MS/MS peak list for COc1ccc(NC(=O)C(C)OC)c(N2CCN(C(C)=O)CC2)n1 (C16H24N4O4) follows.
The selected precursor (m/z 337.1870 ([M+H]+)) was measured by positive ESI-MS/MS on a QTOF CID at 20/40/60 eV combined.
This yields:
- dominant (30-100%): 337.1884
- intermediate (5-30%): 112.0762; 151.0755; 162.0669; 166.0986; 176.0829; 177.0891; 192.1142; 209.1410; 251.1514; 252.1374; 295.1776
- minor (0-5%): 150.0673; 163.0741; 191.1032; 218.1185; 219.1245; 245.1405; 260.1277; 261.1350
